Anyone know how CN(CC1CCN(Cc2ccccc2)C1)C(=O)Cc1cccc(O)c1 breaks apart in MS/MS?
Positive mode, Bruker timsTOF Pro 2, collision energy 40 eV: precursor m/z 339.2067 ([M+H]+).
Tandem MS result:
strong (>30%): 91.055
medium (5-30%): 205.171 197.096 174.128 107.050 84.081 82.066
weak (<5%): 115.123
Ion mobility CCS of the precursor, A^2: 180.9
